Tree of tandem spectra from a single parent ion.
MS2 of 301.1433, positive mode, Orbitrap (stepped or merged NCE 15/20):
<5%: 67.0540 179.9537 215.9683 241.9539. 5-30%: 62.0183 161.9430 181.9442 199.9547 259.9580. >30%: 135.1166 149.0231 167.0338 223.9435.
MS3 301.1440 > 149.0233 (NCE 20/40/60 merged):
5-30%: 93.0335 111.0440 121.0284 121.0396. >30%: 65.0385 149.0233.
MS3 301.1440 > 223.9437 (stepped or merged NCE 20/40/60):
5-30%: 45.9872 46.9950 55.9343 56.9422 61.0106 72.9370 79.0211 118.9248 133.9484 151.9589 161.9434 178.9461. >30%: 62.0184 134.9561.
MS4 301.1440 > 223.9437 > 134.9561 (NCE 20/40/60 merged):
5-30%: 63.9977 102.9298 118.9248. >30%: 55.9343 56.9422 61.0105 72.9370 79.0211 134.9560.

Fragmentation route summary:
C18H21O4+ -(C10H16O)-> C8H5O3+
The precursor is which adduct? [M+H]+. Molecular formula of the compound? C18H20O4. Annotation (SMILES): O=C(O)c1ccccc1C(=O)OC1CC2CC1C1CCCC21.
